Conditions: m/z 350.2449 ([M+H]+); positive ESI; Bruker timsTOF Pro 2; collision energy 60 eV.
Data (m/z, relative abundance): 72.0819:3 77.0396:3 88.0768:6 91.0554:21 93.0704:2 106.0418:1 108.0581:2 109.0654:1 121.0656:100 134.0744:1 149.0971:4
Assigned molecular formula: C19H31N3O3
Structure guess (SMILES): COc1cccc(CC(C)NC(=O)NCC(C)(C)N2CCOCC2)c1
What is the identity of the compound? 3-[1-(3-methoxyphenyl)propan-2-yl]-1-[2-methyl-2-(morpholin-4-yl)propyl]urea
